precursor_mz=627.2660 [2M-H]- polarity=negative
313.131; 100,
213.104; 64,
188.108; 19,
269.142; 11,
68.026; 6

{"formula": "C16H18N4O3", "smiles": "Cc1ccc(C2CC2C(=O)Nc2ncn(CC(=O)O)n2)cc1C", "instrument": "Bruker timsTOF Pro 2", "collision_energy": "stepped 20/40/60 eV", "ccs": "240.9"}
